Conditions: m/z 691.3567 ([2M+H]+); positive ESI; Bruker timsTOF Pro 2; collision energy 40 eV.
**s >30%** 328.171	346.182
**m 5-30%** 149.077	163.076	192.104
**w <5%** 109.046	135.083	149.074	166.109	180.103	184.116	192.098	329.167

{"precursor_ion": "C40H49F2N2O6+", "formula": "C20H24FNO3", "rdbe": "9", "groups": "amide; alcohol; benzene ring; aryl fluoride", "smiles": "Cc1cc(C)cc(OCC(=O)NCC(CO)Cc2ccc(F)cc2)c1", "name": "2-(3,5-dimethylphenoxy)-N-{2-[(4-fluorophenyl)methyl]-3-hydroxypropyl}acetamide"}
